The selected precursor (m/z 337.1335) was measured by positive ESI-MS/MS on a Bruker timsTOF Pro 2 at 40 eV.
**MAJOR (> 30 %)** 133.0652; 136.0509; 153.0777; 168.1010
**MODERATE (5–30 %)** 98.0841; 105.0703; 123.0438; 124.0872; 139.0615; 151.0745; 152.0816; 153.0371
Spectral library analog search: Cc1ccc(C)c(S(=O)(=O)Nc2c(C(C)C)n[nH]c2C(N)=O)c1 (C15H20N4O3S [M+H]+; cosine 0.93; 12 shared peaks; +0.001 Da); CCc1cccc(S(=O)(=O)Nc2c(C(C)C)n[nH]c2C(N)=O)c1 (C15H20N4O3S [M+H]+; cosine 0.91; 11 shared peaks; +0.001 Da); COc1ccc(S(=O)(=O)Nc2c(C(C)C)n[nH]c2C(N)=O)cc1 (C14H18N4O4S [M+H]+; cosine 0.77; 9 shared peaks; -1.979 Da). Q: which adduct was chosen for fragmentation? [M+H]+. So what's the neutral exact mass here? 336.1256. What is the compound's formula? C15H20N4O3S. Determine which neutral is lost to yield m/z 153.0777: C9H12O2S. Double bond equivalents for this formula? 8. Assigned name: 4-(3,4-dimethylbenzenesulfonamido)-3-(propan-2-yl)-1H-pyrazole-5-carboxamide. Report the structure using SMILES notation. Cc1ccc(S(=O)(=O)Nc2c(C(C)C)n[nH]c2C(N)=O)cc1C.
